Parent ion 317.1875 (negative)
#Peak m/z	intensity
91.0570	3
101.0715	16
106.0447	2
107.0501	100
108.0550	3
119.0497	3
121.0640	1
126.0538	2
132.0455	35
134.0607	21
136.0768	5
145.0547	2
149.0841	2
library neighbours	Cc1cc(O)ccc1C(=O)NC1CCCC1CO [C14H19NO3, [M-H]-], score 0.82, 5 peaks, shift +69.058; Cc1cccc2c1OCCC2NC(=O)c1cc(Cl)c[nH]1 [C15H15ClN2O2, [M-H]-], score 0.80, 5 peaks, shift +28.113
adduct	[M-H]-
candidate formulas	C18H26N2O3 (+1.4 ppm), C16H28F2N2S (+2.0 ppm), C15H30N2O3S (-9.2 ppm), C14H22N8O (+9.8 ppm); 17 CHNOPSFCl formulas within 10 ppm
formula	C18H26N2O3
fragments	134.0607 C8H8NO-; 132.0455 C8H6NO-; 107.0501 C7H7O-
smiles	CC(=O)NC(C)(C)C(=O)NCc1ccc(C)cc1OCC1CC1
name	N-{[2-(cyclopropylmethoxy)-4-methylphenyl]methyl}-2-acetamido-2-methylpropanamide
instrument	Bruker timsTOF Pro 2
collision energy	60 eV
ccs	183.1
